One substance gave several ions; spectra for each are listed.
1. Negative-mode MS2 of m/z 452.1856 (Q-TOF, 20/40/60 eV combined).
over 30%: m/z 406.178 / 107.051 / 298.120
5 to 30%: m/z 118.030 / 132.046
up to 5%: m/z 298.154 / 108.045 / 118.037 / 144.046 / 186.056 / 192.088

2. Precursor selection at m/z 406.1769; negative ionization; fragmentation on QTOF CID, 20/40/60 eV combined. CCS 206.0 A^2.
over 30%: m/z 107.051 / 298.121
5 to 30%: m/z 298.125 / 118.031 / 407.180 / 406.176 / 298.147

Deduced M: 407.1874 from 452.1856 as [M+HCOO]-; 407.1842 from 406.1769 as [M-H]-.
Question: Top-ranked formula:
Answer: C23H25N3O4
Question: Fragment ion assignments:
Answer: from the [M+HCOO]- precursor, 406.178 C23H24N3O4-; 298.120 C16H16N3O3-; 132.046 C8H6NO-; 118.030 C7H4NO-; 107.051 C7H7O-
Question: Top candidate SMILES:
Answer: Cc1ccccc1OCCCC(=O)N1CCNC(=O)C1Cc1nc2ccccc2o1
